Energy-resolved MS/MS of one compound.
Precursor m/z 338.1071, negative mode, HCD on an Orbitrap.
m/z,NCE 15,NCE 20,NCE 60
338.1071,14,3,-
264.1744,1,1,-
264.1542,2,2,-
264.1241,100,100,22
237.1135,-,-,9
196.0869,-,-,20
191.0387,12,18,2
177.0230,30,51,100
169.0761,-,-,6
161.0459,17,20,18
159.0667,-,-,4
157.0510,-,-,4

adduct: [M-H]-
fragments: 191.0387 C8H7N4S-; 177.0230 C7H5N4S-
formula: C17H17N5OS
smiles: Cc1ccc(C)c(NC(=O)CSc2ncnc3nc(C)ncc23)c1
